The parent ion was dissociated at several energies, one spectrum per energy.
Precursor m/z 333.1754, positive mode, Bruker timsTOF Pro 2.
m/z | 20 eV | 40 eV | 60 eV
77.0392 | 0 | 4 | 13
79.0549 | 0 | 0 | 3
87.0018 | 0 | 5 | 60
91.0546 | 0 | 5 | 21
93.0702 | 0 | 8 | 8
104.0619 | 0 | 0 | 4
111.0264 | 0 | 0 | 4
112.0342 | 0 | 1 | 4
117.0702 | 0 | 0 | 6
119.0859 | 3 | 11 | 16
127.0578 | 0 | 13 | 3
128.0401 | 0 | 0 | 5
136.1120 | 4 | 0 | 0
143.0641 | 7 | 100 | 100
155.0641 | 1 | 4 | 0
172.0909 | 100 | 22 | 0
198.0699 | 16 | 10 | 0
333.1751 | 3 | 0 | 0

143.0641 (C6H11N2S+) becomes the base peak at high energy, while 172.0909 (C7H14N3S+) holds that role at low energy.
adduct	[M+H]+
formula	C17H24N4OS
smiles	Cc1ccccc1CCNC(=O)NCc1nnc(C(C)(C)C)s1
name	3-[(5-tert-butyl-1,3,4-thiadiazol-2-yl)methyl]-1-[2-(2-methylphenyl)ethyl]urea
